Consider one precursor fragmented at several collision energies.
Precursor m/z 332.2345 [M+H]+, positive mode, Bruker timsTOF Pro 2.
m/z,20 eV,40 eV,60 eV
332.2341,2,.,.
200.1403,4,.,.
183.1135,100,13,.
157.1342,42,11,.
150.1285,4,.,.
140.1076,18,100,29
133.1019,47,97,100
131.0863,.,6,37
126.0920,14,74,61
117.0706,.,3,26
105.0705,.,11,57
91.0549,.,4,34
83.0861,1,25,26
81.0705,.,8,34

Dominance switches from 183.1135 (C9H15N2O2+) to 133.1019 (C10H13+) across the collision energy range.
- Composition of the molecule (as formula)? C19H29N3O2
- SMILES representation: CNC(=O)C1CCC(NC(=O)NC(C)c2cc(C)cc(C)c2)CC1
- Molecule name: 4-({[1-(3,5-dimethylphenyl)ethyl]carbamoyl}amino)-N-methylcyclohexane-1-carboxamide
